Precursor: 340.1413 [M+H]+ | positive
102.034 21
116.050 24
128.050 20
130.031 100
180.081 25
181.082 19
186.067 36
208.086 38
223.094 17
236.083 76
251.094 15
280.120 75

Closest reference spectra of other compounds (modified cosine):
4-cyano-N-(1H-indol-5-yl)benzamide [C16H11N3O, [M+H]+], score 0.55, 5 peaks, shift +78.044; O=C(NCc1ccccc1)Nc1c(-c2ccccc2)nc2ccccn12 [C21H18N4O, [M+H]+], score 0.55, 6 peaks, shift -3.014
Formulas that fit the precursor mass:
C9H19ClFN9O2 (+1.8 ppm), C17H17N5O3 (+2.6 ppm), C17H20ClF2N3 (+7.8 ppm); 47 CHNOPSFCl formulas within 10 ppm
Top-ranked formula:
C17H17N5O3
Which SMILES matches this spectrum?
C1c2nnc(-c3nn(C)c(=O)c4ccccc34)n2CCC1C(=O)OC
Instrument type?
Bruker timsTOF Pro 2
Collision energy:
60 eV
Collision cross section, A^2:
178.5
